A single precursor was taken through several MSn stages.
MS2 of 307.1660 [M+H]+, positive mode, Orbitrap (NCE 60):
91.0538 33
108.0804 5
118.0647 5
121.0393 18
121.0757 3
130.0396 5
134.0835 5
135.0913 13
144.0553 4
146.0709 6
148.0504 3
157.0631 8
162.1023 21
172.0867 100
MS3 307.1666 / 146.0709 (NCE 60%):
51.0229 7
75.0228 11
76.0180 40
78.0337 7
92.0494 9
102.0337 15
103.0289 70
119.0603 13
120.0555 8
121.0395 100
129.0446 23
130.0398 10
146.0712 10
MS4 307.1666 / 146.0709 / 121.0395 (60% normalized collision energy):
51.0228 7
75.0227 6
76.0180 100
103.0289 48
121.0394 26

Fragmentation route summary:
C17H19N6+, minus C9H11N3 gives C8H8N3+
Question: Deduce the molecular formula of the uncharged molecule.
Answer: C17H18N6
Question: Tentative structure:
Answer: N#Cc1ccnc(N2CCN(c3cc(C4CC4)ncn3)CC2)c1
